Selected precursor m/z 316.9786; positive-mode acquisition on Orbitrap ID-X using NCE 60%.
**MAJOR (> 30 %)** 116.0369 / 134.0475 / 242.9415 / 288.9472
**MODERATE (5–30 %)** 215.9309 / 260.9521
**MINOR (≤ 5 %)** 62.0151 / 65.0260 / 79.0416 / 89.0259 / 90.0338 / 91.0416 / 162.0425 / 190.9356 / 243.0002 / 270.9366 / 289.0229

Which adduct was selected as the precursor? [M+H]+
Elemental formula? C10H9IN2O2
Fragment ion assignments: 288.9472 C8H6IN2O2+, 260.9521 C7H6IN2O+, 242.9415 C7H4IN2+, 134.0475 C7H6N2O+, 116.0369 C7H4N2+
Can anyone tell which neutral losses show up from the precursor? C2H4 (ethylene) to 288.9472
Tentative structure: C(C)OC(=O)c1cccn2c(I)cnc12
Which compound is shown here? ethyl 3-iodoimidazo[1,2-a]pyridine-8-carboxylate
